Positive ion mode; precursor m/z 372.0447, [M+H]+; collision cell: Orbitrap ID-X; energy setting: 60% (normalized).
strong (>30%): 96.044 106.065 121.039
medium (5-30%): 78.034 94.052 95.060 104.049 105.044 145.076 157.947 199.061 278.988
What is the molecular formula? C16H14BrN5O. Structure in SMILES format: O=c1c(Br)c(NCCc2ccccn2)cnn1-c1ccccn1.
